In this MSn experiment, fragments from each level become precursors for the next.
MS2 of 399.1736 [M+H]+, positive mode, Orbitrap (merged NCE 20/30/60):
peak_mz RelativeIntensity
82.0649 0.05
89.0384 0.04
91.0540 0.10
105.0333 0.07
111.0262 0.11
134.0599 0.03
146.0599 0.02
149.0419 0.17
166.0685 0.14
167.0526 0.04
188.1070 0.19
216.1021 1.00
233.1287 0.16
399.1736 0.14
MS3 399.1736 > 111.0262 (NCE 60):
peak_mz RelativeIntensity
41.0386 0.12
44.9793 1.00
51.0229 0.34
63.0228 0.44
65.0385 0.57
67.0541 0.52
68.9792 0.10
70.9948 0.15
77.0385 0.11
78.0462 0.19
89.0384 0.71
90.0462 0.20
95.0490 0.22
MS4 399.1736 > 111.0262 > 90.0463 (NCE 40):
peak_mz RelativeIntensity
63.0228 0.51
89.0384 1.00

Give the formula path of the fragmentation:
C22H27N2O3S+ -(C16H20N2O3)-> C6H7S+
Formula: C22H26N2O3S
Smiles: CC1(CNC(=O)c2ccc(CN3CCCCC3=O)cc2)OCCc2sccc21
